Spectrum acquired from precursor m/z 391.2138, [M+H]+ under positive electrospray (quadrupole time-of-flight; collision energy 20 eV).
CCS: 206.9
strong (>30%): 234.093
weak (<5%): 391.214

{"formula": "C23H26N4O2", "smiles": "CNC(=O)CN1CCN(C(=O)c2cn(Cc3ccccc3)c3ccccc23)CC1", "name": "2-[4-(1-benzyl-1H-indole-3-carbonyl)piperazin-1-yl]-N-methylacetamide"}
